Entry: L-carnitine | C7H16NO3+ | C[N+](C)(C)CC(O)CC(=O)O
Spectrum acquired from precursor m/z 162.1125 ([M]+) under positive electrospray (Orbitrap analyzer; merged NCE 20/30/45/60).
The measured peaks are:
(43.0178 35) C2H3O+,
(44.0494 5) C2H6N+,
(57.0333 10) C3H5O+,
(58.0650 10) C3H8N+,
(59.0728 6) C3H9N+,
(60.0806 30) C3H10N+,
(85.0282 25) C4H5O2+,
(102.0912 15) C5H12NO+,
(103.0388 29) C4H7O3+,
(162.1125 100) C7H16NO3+
